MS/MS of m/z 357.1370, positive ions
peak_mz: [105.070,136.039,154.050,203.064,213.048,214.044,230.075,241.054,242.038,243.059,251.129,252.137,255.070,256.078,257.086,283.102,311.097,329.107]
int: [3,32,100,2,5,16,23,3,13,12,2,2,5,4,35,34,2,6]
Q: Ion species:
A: [M+H]+
Q: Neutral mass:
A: 356.1307
Q: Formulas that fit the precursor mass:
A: C13H21ClN8S (-0.3 ppm), C10H21F5N4O2S (-2.3 ppm), C18H20N4O2S (-2.7 ppm); 42 CHNOPSFCl formulas within 5 ppm
Q: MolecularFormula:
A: C18H20N4O2S
Q: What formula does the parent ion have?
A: C18H21N4O2S+
Q: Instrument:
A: Orbitrap ID-X
Q: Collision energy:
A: 45% (normalized)
